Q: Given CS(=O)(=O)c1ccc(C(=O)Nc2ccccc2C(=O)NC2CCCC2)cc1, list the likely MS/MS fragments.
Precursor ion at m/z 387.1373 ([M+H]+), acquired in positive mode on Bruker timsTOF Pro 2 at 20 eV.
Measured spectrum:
- 30-100%: 86.097,302.049
- 5-30%: 304.047
